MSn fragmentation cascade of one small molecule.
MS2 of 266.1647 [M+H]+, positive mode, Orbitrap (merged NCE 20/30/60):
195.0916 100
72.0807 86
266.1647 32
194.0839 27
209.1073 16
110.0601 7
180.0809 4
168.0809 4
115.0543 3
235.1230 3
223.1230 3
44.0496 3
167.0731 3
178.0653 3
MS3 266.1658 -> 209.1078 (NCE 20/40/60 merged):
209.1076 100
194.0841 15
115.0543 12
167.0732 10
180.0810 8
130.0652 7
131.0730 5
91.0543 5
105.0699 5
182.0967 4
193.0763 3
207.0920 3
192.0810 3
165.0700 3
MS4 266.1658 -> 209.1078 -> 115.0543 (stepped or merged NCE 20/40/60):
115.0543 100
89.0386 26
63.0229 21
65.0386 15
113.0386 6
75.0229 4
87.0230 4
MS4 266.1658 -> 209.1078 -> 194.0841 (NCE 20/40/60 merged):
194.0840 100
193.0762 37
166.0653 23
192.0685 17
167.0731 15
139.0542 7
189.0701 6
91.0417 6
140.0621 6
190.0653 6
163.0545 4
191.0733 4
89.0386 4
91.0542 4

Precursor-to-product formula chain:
C17H20N3+ -(C3H7N)-> C14H13N2+ -(C5H6N2)-> C9H7+
C17H20N3+ -(C3H7N)-> C14H13N2+ -(CH3)-> C13H10N2+
Question: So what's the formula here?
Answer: C17H19N3
Question: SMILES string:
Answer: CN1CCN2c3ncccc3Cc3ccccc3C2C1
Question: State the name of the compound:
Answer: mirtazapine
